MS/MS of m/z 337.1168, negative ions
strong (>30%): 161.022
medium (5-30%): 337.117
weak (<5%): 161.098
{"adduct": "[M-H]-", "formula": "C17H17F3N2O2", "rdbe": "9", "smiles": "n1ccc(C(C)NC(=O)C(C)Oc2ccccc2C(F)(F)F)cc1", "instrument": "Bruker timsTOF Pro 2", "collision_energy": "20 eV", "ccs": "173.5"}
